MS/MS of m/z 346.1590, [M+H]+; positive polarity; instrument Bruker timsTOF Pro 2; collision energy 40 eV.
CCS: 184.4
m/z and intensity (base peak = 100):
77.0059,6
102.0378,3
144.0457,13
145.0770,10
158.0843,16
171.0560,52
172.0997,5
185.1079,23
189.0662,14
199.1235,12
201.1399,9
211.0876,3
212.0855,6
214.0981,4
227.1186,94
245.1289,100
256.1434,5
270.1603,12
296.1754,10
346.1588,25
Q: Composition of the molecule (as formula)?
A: C18H23N3O2S
Q: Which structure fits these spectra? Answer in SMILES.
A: CC(C)(C)c1nn(-c2ccccc2)cc1C(=O)N1CCS(=O)CC1
